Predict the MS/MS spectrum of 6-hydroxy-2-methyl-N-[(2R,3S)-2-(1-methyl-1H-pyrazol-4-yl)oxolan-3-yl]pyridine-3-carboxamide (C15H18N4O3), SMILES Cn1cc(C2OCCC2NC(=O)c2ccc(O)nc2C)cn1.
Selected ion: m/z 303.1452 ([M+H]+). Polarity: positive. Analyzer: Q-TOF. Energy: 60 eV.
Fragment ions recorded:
abundant (over 30%): m/z 80.0492 95.0129 108.0447 136.0397
less abundant (5 to 30%): m/z 68.0495 82.0649 83.0601 92.0493 93.0327 94.0645 95.0603 109.0758 118.0289 123.0913 133.0760
low abundance (up to 5%): m/z 105.0437 122.0709
CCS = 177.4
